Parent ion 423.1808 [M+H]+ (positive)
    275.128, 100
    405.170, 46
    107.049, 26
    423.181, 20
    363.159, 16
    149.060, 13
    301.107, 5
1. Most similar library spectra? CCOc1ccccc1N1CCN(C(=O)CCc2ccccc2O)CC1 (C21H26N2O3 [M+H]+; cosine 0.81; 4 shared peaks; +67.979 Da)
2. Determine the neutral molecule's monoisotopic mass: 422.1729
3. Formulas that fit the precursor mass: C21H23ClN8 (+0.2 ppm), C22H27FO7 (-1.3 ppm), C25H26O6 (+1.4 ppm), C17H24FN8O2P (-2.0 ppm), C15H24F2N6O6 (+2.3 ppm); 89 CHNOPSFCl formulas within 5 ppm
4. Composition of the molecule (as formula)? C25H26O6
5. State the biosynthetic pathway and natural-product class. Shikimates and Phenylpropanoids; Coumarins; Pyranocoumarins
6. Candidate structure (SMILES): C(CC(=O)O)(c1ccccc1)c1c2c(c(O)c3c1OC(C)C(C)C3=O)C=CC(C)(C)O2
7. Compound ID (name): 3-[(7S,8S)-5-hydroxy-2,2,7,8-tetramethyl-6-oxo-7,8-dihydropyrano[3,2-g]chromen-10-yl]-3-phenylpropanoic acid
8. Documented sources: Calophyllum polyanthum, Calophyllum membranaceum, among others
9. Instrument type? Orbitrap ID-X
10. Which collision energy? NCE 20
